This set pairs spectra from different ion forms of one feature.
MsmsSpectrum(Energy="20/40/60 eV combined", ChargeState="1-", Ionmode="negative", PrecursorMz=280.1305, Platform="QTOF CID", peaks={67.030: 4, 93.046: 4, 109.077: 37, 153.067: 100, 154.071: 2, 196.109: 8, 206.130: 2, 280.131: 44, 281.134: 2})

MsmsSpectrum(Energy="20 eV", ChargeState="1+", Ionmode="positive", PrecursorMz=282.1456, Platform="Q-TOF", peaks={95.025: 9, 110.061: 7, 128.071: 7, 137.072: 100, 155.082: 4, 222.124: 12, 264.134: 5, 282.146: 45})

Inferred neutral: 281.1378 from 280.1305 as [M-H]-; 281.1383 from 282.1456 as [M+H]+
1. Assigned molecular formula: C13H19N3O4
2. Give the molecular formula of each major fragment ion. from the [M+H]+ precursor, 222.124 C11H16N3O2+, 137.072 C7H9N2O+, 128.071 C6H10NO2+, 110.061 C6H8NO+, 95.025 C4H3N2O+
3. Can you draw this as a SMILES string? CC(C)n1ccc(C(=O)N2CCOC(CC(=O)O)C2)n1
